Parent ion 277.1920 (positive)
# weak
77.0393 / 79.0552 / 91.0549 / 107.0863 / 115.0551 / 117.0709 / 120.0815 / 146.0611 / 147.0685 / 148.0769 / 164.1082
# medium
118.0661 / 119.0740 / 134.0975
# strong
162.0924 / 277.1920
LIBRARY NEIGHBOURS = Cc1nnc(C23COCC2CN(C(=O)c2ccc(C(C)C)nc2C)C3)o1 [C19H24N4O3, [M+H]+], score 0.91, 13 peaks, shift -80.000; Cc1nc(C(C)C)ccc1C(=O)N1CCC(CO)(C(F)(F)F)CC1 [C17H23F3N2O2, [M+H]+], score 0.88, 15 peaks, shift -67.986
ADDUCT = [M+H]+
NEUTRAL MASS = 276.1838
CANDIDATE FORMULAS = C13H25FN2O3 (-0.7 ppm), C9H24N8S (+0.9 ppm), C15H29ClO2 (-3.2 ppm), C16H24N2O2 (+3.4 ppm), C11H22F2N6 (-9.7 ppm); 9 CHNOPSFCl formulas within 10 ppm
FORMULA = C16H24N2O2
SMILES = Cc1nc(C(C)C)ccc1C(=O)N(C)CC1CCOC1
INSTRUMENT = Bruker timsTOF Pro 2
COLLISION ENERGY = stepped 20/40/60 eV
